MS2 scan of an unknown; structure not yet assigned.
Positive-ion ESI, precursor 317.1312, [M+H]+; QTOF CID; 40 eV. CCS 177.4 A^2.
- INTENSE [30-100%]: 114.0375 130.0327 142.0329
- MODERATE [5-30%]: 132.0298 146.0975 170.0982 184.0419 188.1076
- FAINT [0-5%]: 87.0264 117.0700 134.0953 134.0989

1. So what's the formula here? C17H20N2O2S
2. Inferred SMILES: Cc1sc(=O)n(CCC(=O)Nc2ccc3c(c2)CCC3)c1C
